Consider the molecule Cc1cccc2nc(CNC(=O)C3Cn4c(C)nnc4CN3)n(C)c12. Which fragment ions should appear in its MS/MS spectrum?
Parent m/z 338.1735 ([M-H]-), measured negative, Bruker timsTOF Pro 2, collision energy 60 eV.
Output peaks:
> 82.0412 | 14 [C3H4N3-]
> 95.0490 | 100
> 96.0574 | 26 [C4H6N3-]
> 107.0364 | 22 [C4H3N4-]
> 108.0568 | 51 [C5H6N3-]
> 116.0506 | 24 [C8H6N-]
> 144.0688 | 20 [C9H8N2-]
> 145.0760 | 51 [C9H9N2-]
Collision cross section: 188.8
